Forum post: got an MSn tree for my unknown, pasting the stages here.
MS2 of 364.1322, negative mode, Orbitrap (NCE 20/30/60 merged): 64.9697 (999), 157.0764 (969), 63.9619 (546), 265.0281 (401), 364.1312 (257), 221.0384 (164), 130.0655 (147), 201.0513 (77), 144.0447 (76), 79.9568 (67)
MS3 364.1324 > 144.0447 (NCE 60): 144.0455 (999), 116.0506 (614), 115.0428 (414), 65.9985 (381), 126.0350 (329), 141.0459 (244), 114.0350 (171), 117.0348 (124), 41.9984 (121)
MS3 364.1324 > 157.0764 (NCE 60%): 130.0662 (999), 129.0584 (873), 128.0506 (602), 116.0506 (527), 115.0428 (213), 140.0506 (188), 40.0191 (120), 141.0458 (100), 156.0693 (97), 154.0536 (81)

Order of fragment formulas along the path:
C17H22N3O4S- -(C7H13NO4S)-> C10H9N2-
1. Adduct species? [M-H]-
2. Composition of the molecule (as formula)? C17H23N3O4S
3. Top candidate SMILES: CC1CCN(S(=O)(=O)NC(Cc2c[nH]c3ccccc23)C(=O)O)CC1
